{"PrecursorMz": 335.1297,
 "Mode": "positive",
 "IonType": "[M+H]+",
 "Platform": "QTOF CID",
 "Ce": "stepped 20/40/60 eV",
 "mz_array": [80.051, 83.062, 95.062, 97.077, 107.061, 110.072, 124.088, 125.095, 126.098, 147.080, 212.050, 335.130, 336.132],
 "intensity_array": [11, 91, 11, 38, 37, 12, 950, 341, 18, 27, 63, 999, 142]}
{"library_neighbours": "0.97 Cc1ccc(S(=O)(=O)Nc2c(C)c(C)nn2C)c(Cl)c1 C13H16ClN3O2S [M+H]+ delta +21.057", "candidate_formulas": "C14H18N6O2S (+3.7 ppm), C10H24ClFN4O3S (-5.2 ppm), C11H16F2N6O4 (+6.9 ppm), C13H22N2O6S (+7.7 ppm), C12H24ClFO7 (+8.9 ppm); 70 CHNOPSFCl formulas within 10 ppm", "formula": "C14H18N6O2S", "fragments": "212.050 C8H10N3O2S+; 124.088 C6H10N3+; 107.061 C6H7N2+; 97.077 C5H9N2+", "smiles": "Cc1nn(C)c(NS(=O)(=O)c2cnc3c(c2)c(C)nn3C)c1C"}
